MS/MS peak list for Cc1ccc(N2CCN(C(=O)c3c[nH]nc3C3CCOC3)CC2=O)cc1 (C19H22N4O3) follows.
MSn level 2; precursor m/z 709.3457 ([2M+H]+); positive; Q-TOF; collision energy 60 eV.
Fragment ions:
- dominant [> 30 %]: 165.0669 [C8H9N2O2+], 119.0607 [C7H7N2+]
- intermediate [5–30 %]: 191.1201 [C11H15N2O+], 166.0628 [C7H8N3O2+], 147.0575 [C8H7N2O+], 137.0708
- minor [≤ 5 %]: 355.1745, 163.1253 [C10H15N2+], 134.0978 [C9H12N+]
